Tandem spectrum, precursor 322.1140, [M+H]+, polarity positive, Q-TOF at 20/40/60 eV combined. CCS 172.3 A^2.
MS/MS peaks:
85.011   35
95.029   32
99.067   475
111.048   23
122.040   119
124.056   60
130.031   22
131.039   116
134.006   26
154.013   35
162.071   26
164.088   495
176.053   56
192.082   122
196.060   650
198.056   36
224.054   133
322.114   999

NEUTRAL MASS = 321.1060
PRECURSOR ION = C14H17FN5OS+
FRAGMENTS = 196.060 C10H11FNS+, 164.088 C10H11FN+, 99.067 C3H7N4+
FORMULA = C14H16FN5OS
RDBE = 9
GROUPS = lactam; aniline nitrogen; thioether; benzene ring; aryl fluoride
SMILES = Cn1c(N)nnc1SC1CCCN(c2ccccc2F)C1=O
